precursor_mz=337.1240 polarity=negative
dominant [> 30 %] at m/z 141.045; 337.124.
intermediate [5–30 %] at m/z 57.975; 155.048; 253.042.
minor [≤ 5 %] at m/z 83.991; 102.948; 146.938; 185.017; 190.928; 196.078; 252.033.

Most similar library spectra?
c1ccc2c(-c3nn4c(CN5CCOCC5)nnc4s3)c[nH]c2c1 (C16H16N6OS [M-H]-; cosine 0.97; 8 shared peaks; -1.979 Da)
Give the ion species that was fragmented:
[M-H]-
What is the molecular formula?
C17H18N6S
Can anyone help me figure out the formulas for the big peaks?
253.042 C12H7N5S-
Best-matching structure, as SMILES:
n1nc(CN2CCCCC2)n2nc(-c3cc4ccccc4[nH]3)sc12
Instrument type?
Orbitrap ID-X
Energy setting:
NCE 20/45/60 merged
